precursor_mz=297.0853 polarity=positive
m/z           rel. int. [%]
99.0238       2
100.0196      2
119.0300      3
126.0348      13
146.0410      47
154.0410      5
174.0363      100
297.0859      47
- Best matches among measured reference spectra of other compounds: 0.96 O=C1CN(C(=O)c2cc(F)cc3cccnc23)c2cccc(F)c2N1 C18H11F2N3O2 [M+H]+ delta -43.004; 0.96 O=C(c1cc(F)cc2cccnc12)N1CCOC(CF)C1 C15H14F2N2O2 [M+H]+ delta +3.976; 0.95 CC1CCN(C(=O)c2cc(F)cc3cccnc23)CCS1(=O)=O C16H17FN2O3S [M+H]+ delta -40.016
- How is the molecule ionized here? [M+H]+
- Suggest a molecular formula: C14H11F3N2O2
- Propose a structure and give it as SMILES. O=C(c1cc(F)cc2cccnc12)N1CC(OC(F)F)C1
- Which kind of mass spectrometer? Bruker timsTOF Pro 2
- CE: stepped 20/40/60 eV
